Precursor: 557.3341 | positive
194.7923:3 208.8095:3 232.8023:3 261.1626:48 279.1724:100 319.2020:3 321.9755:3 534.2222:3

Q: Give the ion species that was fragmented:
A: [2M+H]+
Q: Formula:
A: C15H22N2O3
Q: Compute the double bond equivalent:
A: 6
Q: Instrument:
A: Bruker timsTOF Pro 2
Q: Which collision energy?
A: 40 eV
Q: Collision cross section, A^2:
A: 231.5
